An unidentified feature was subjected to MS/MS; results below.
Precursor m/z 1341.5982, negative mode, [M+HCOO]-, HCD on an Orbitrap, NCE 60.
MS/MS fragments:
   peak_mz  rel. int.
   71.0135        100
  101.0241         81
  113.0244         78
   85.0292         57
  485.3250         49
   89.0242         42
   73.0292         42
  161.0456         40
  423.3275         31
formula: C60H96O30
smiles: C1(CO)OC(OCC2OC(OC(=O)C34CCC(C)(C)CC3C3=CCC5C6(C)CCC(O)C(C)(C(=O)OC7OC(CO)C(O)C(O)C7O)C6CCC5(C)C3(C)CC4)C(O)C(OC3OC(CO)C(O)C(O)C3O)C2O)C(OC2OC(CO)C(O)C(O)C2O)C(O)C1O
main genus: Gypsophila
